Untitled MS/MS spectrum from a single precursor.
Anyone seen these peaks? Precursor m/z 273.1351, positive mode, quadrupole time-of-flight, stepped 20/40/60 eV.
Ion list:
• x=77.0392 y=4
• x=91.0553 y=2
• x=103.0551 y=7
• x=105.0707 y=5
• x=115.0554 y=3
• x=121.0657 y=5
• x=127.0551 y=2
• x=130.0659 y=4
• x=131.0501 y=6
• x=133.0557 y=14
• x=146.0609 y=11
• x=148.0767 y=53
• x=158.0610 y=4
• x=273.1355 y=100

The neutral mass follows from [M+H]+ as 273.1351 - 1.0073 = 272.1278 Da.
Considering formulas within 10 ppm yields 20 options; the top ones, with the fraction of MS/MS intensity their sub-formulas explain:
C14H16N4O2 +1.8 ppm, 89%
C11H17FN4O3 -2.4 ppm, 64%
C12H21N2O3P -4.2 ppm, 64%
C9H17ClN8 +5.0 ppm, 81%
C6H21ClN8S -7.4 ppm, 74%
Formula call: C14H16N4O2 | +1.8 ppm | RDBE 9
The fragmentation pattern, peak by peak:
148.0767 C9H10NO+, loss of C5H7N3O
146.0609 C9H8NO+, loss of C5H9N3O
131.0501 C9H7O+, loss of C5H10N4O
121.0657 C8H9O+, loss of C6H8N4O
105.0707 C8H9+, loss of C6H8N4O2
103.0551 C8H7+, loss of C6H10N4O2
77.0392 C6H5+, loss of C8H12N4O2; phenyl
Candidate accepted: CCn1nncc1C(=O)N1CCc2ccc(O)cc2C1, C14H16N4O2.
